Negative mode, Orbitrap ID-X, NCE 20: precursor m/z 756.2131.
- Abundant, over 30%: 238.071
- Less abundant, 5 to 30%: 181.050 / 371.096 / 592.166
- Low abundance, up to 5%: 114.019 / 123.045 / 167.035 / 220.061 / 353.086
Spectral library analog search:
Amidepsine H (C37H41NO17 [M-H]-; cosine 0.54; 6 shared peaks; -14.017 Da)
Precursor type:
[M-H]-
Proposed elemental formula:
C36H39NO17
Formula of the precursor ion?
C36H38NO17-
Unsaturation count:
18
What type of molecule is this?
Phenylpropanoids and polyketides > Tannins > Hydrolyzable tannins
Identify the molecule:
Amidepsine I
What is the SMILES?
COc1cc(C)c(C(=O)Oc2cc(C)c(C(=O)Oc3cc(C)c(C(=O)NC(C)C(=O)O)c(O)c3)c(OC3OC(CO)C(O)C(O)C3OC(C)=O)c2)c(O)c1
